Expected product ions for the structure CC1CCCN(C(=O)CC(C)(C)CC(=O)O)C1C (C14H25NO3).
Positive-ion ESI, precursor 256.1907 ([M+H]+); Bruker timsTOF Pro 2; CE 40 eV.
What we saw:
• 238.1810, 5%
• 210.1862, 100%
• 142.0868, 16%
• 140.1079, 22%
• 126.0918, 5%
• 114.1282, 9%
• 114.0916, 35%
• 112.1119, 3%
• 98.0975, 10%
• 97.1011, 14%
• 97.0647, 4%
• 95.0862, 3%
• 84.0809, 16%
• 83.0495, 11%
• 72.0812, 3%
CCS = 158.2
